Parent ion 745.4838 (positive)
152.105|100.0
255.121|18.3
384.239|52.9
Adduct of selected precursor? [2M+Na]+. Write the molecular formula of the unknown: C19H31N5O2. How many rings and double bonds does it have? 7. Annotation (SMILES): CCc1cc(N2CCC(NC(=O)N3CCCC3C(C)(C)O)CC2)ncn1. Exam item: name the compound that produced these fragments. N-[1-(6-ethylpyrimidin-4-yl)piperidin-4-yl]-2-(2-hydroxypropan-2-yl)pyrrolidine-1-carboxamide. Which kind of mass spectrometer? Bruker timsTOF Pro 2. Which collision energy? 60 eV. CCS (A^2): 266.4.
